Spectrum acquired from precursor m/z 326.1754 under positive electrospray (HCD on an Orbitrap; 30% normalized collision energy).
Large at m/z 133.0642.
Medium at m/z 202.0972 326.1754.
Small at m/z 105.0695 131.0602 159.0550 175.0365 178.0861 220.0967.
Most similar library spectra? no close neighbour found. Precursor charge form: [M+H]+. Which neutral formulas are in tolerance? C11H25FN5O3P (+0.7 ppm), C20H23NO3 (+1.0 ppm), C17H24FNO4 (-2.5 ppm), C15H24ClN5O (+3.6 ppm), C14H24N5O2P (+4.2 ppm); 14 CHNOPSFCl formulas within 5 ppm. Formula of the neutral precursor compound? C20H23NO3. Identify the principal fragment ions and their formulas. 133.0642 C9H9O+. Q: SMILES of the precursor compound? COc1cc2c(cc1OC)CN(C(=O)c1cccc(C)c1C)CC2.
